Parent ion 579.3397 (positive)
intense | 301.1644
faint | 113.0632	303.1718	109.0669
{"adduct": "[2M+Na]+", "formula": "C14H22N4O2", "precursor_ion": "C28H44N8NaO4+", "groups": "amide; lactam; pyrazole", "smiles": "CCCCn1cc(C(=O)NC2CCCNC2=O)c(C)n1", "instrument": "Bruker timsTOF Pro 2", "collision_energy": "60 eV", "ccs": "250.3"}
